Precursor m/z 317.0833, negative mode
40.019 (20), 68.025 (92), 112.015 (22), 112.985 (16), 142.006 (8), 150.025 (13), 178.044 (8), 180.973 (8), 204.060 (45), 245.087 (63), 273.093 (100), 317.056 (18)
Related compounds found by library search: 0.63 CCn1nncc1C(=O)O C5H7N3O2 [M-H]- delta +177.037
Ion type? [M-H]-
Assigned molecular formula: C13H14N6O2S
Annotation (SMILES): CCc1cc2c(NCCn3cc(C(=O)O)nn3)ncnc2s1
Which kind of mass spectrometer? Orbitrap ID-X
CE: merged NCE 15/20/60
